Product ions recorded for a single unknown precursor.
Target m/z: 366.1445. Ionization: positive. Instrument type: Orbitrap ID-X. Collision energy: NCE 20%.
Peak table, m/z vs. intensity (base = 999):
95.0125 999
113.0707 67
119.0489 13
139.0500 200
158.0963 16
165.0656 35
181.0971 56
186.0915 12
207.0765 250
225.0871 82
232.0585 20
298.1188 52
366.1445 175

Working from [M+H]+: M = 366.1445 - 1.0073 = 365.1372 Da.
For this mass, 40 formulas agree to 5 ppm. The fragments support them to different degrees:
C10H17F2N9O4 +0.2 ppm, 100%
C20H19N3O4 -0.9 ppm, 99%
C14H20N7O3P +1.9 ppm, 100%
C13H19N9O2S -2.8 ppm, 100%
Candidate C20H19N3O4 preferred (-0.9 ppm, RDBE 13); candidates such as C10H17F2N9O4 achieve the same coverage only with more heteroatom kinds.
Candidate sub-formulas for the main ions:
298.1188 C16H16N3O3+, loss of C4H4O
207.0765 C10H11N2O3+, loss of C10H9NO
181.0971 C9H13N2O2+, loss of C11H7NO2
165.0656 C8H9N2O2+, loss of C12H11NO2
139.0500 C6H7N2O2+, loss of C14H13NO2
113.0707 C5H9N2O+, loss of C15H11NO3
95.0125 C5H3O2+, loss of C15H17N3O2
The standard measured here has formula C20H19N3O4 and structure c1cc(-c2cc(C(=O)N3CCN(C(=O)c4ccco4)CC3)no2)ccc1C.
